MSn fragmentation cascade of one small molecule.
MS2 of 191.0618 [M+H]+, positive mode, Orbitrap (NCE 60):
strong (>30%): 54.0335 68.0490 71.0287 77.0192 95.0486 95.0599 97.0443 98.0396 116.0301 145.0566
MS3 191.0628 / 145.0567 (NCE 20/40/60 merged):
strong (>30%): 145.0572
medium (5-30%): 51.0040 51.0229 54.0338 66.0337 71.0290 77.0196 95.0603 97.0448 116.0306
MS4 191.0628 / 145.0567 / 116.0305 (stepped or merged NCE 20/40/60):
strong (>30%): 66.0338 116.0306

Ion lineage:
C7H9F2N2O2+, minus CH2O2 gives C6H7F2N2+, minus CH3N gives C5H4F2N+
Formula: C7H8F2N2O2
Smiles: Cc1cc(C(F)F)nn1CC(=O)O
